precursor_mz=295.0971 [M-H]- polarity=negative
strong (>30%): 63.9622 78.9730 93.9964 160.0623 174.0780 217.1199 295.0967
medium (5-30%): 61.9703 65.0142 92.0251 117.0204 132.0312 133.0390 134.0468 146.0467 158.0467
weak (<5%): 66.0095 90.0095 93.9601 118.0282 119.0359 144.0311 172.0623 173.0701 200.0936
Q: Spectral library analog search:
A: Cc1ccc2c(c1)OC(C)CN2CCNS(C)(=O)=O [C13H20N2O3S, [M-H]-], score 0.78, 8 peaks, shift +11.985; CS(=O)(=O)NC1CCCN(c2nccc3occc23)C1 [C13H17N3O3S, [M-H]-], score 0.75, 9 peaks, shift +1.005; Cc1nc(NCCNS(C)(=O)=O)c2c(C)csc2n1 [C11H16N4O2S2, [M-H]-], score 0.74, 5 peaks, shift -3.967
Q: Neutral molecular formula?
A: C11H16N6O2S
Q: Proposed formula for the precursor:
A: C11H15N6O2S-
Q: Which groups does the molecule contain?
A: sulfonamide; piperazine; imidazole; pyrimidine
Q: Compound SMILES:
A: CC1CN(c2ncnc3nc[nH]c23)CCN1S(C)(=O)=O
Q: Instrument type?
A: Orbitrap ID-X, MSn scans merged into one pseudo-MS2
Q: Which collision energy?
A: merged NCE 20/40/45/60
